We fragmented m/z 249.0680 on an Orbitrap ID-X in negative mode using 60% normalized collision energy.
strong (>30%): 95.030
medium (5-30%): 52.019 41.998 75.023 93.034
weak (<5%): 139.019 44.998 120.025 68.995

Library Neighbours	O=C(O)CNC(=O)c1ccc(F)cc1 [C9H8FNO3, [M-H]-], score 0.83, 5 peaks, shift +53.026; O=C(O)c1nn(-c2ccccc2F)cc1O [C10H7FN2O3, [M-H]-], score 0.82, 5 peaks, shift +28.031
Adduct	[M-H]-
Formula	C12H11FN2O3
Diagnostic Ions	41.998 = cyanate
Rdbe	8
Groups	carboxylic acid; lactam; benzene ring; aryl fluoride
Smiles	O=C(O)C1=NN(Cc2ccc(F)cc2)C(=O)CC1
